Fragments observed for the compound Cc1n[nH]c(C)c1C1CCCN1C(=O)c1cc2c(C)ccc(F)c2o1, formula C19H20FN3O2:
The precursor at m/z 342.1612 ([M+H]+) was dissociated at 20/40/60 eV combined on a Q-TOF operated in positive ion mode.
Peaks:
high, > 30 %: [177.0359 [C10H6FO2+] 246.0934 [C14H13FNO2+] 342.1617 [C19H21FN3O2+]]
mid, 5–30 %: [121.0455 [C8H6F+]]
low, ≤ 5 %: [101.0394 149.1083]
CCS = 187.4
